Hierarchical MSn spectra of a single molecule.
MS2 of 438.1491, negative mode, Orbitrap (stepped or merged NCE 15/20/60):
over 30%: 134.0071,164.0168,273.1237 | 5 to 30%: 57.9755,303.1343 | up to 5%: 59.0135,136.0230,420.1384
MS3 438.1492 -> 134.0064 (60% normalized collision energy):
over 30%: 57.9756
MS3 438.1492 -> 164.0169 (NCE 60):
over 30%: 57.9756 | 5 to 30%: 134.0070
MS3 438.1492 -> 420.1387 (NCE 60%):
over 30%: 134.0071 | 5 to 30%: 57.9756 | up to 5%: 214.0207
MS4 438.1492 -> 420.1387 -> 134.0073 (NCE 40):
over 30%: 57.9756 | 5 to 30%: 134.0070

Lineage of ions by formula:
C23H24N3O4S- -(C16H20N2O4)-> C7H4NS-
C23H24N3O4S- -(C15H18N2O3)-> C8H6NOS-
C23H24N3O4S- -(H2O)-> C23H22N3O3S- -(C16H18N2O3)-> C7H4NS-
Adduct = [M-H]-
Formula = C23H25N3O4S
Smiles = O=C(NC(Cc1ccccc1)C(=O)N1CCCC1)C(O)C(O)c1nc2ccccc2s1
